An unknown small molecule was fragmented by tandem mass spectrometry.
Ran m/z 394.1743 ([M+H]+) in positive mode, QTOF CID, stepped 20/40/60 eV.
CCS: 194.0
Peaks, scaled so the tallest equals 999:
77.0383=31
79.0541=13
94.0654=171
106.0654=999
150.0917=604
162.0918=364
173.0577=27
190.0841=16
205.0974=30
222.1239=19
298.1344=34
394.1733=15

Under [M+H]+, neutral M equals 394.1743 - 1.0073 = 393.1670 Da.
Only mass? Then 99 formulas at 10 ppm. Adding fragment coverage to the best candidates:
C13H22F3N9S -0.2 ppm, 100%
C15H20FN9O3 -0.7 ppm, 100%
C20H22F3N3O2 +1.6 ppm, 99%
Candidates C20H22F3N3O2 and C13H22F3N9S share identical fragment coverage; final call C20H22F3N3O2 (+1.6 ppm, RDBE 10).
Breaking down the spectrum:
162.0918 C10H12NO+, loss of C10H11F3N2O
150.0917 C9H12NO+, loss of C11H11F3N2O
106.0654 C7H8N+, loss of C13H15F3N2O2
94.0654 C6H8N+, loss of C14H15F3N2O2
77.0383 C6H5+, loss of C14H18F3N3O2; phenyl
Which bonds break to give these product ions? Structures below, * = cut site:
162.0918 *Cc1ccc(C(=O)NCC)cc1
150.0917 *c1ccc(C(=O)NCC)cc1
106.0654 *NCc1ccc(*)cc1
Verdict: CCNC(=O)c1ccc(CNC(=O)NC(C)c2ccc(C(F)(F)F)cc2)cc1 (formula C20H22F3N3O2).
